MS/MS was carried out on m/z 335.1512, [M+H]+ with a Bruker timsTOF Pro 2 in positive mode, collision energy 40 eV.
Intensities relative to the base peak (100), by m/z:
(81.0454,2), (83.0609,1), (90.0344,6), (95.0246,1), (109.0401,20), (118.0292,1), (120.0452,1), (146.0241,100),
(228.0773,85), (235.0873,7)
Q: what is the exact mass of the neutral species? 334.1430. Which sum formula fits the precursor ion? C19H19N4O2+. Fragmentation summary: 235.0873 C15H11N2O+; 228.0773 C12H10N3O2+; 146.0241 C8H4NO2+; 109.0401 C5H5N2O+; 90.0344 C6H4N+. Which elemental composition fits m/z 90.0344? C6H4N+. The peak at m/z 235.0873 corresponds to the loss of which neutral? C4H8N2O. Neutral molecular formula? C19H18N4O2. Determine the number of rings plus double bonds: 13. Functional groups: amide; benzene ring; imidazole. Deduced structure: Cc1cccc(NC(=O)c2ccccc2NC(=O)c2cncn2C)c1.
